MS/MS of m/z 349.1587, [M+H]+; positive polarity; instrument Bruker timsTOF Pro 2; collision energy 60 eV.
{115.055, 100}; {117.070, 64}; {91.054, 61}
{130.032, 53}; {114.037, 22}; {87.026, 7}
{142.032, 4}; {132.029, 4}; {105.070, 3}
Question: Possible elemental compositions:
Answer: C18H24N2O3S (+1.9 ppm), C23H21FO2 (-3.3 ppm), C10H20F4N6O3 (-5.4 ppm); 67 CHNOPSFCl formulas within 10 ppm
Question: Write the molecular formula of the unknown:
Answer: C18H24N2O3S
Question: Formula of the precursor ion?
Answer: C18H25N2O3S+
Question: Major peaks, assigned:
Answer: 142.032 C6H8NOS+; 130.032 C5H8NOS+; 117.070 C9H9+; 115.055 C9H7+; 114.037 C5H8NS+
Question: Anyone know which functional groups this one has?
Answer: amide; methoxy; benzene ring; thiazole
Question: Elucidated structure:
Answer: COCC(C)(NC(=O)CCn1c(C)c(C)sc1=O)c1ccccc1
Question: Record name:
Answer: 3-(4,5-dimethyl-2-oxo-2,3-dihydro-1,3-thiazol-3-yl)-N-(1-methoxy-2-phenylpropan-2-yl)propanamide
